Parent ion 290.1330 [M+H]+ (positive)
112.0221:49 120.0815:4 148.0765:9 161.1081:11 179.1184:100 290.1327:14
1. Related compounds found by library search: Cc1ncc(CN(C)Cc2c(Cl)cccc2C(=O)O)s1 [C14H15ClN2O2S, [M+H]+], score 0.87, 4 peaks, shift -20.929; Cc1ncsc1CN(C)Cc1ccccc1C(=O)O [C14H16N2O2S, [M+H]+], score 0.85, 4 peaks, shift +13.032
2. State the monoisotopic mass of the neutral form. 289.1249
3. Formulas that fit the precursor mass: C13H24NO2PS (-2.8 ppm), C15H19N3OS (+2.9 ppm), C17H20ClNO (+8.2 ppm), C9H19ClF3N5 (-8.2 ppm), C8H20FN3O7 (-9.7 ppm); 27 CHNOPSFCl formulas within 10 ppm
4. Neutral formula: C15H19N3OS
5. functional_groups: amide, pyridine, thiazole
6. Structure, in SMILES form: CC(C)c1ccc(C(=O)N(C)CCc2nccs2)nc1
7. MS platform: Bruker timsTOF Pro 2
8. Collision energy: 20 eV
9. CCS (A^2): 168.3
